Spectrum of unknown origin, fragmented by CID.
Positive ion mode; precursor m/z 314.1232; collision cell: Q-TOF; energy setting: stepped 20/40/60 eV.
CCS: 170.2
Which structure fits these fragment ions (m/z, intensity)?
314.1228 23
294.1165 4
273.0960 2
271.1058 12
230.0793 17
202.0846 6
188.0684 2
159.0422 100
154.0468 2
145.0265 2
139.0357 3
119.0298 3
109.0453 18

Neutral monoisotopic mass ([M+H]+): 314.1232 - 1.0073 = 313.1159 Da
Elemental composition C13H14F3N5O (+2.8 ppm, RDBE 8), picked from 36 formulas within 10 ppm.
Interpreting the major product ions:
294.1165 C13H14F2N5O+, loss of hydrogen fluoride (FH)
230.0793 C11H11F3NO+, loss of C2H4N4
202.0846 C10H11F3N+, loss of C3H4N4O
159.0422 C8H6F3+, loss of C5H9N5O
109.0453 C7H6F+, loss of C6H9F2N5O
Substructure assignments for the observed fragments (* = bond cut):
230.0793 *CC(=O)N(C)Cc1cccc(C(F)(F)F)c1
159.0422 *Cc1cccc(C(F)(F)F)c1
Match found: C13H14F3N5O / Cc1nnnn1CC(=O)N(C)Cc1cccc(C(F)(F)F)c1
